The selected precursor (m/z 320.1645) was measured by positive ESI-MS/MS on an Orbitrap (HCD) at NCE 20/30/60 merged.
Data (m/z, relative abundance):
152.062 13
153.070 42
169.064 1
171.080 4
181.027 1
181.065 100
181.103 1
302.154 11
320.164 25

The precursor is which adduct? [M+H]+. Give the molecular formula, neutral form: C21H21NO2. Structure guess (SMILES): O=C(c1ccc(-c2ccccc2)cc1)N1CC2CC3CC2C1C3O.
